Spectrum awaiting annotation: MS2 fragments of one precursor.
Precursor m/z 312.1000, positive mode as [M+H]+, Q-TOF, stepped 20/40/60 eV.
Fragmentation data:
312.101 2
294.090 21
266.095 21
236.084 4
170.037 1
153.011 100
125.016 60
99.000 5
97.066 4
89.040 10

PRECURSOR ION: C15H19ClNO4+
DIAGNOSTIC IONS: 125.016 = chlorobenzyl
FORMULA: C15H18ClNO4
SMILES: Cc1c(Cl)cccc1C(=O)NCC1(C(=O)O)CCOCC1
